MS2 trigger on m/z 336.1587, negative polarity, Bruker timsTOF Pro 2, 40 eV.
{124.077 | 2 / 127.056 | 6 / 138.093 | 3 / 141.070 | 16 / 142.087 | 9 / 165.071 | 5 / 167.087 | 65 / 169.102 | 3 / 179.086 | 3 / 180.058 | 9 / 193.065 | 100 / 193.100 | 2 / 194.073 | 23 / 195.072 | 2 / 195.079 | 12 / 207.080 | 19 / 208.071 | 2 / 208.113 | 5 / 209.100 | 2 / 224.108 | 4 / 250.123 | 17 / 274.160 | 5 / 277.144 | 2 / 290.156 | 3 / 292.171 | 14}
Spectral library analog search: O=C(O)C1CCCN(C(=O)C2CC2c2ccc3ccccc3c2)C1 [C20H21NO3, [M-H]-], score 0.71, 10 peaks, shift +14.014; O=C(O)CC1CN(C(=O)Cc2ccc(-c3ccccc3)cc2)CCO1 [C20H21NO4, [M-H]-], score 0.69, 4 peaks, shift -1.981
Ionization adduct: [M-H]-
What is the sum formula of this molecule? C21H23NO3
Fragment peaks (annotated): 292.171 C20H22NO-; 250.123 C17H16NO-; 207.080 C15H11O-; 195.079 C14H11O-; 194.073 C14H10O-; 193.065 C14H9O-; 167.087 C13H11-; 141.070 C11H9-
Connectivity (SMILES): CC1CN(C(=O)C2CC2c2ccc3ccccc3c2)CC1CC(=O)O
